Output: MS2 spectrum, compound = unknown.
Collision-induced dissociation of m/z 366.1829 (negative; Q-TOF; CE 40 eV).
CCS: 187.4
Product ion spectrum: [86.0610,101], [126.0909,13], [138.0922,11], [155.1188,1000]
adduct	[M+HCOO]-
formula	C17H24FN3O2
smiles	CCNC(=O)C1CCCN(C(=O)NC(C)c2cccc(F)c2)C1
